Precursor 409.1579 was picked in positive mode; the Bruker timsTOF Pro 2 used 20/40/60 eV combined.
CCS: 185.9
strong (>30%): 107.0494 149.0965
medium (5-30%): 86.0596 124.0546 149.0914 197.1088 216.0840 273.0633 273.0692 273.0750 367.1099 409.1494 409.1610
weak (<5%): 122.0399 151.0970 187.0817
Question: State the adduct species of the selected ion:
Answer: [M+H]+
Question: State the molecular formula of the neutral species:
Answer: C20H25FN2O4S
Question: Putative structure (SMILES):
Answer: CCCOc1ccc(CNc2ccc(F)c(S(=O)(=O)N3CCOCC3)c2)cc1
